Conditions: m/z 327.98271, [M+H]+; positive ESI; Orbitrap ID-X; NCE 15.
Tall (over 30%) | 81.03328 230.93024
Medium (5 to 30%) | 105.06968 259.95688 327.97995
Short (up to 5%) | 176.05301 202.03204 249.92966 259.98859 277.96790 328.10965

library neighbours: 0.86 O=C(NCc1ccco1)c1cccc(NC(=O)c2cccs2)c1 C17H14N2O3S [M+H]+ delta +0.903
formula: C12H10INO2
name: N-(furan-2-ylmethyl)-4-iodobenzamide
smiles: O=C(NCc1ccco1)c1ccc(I)cc1
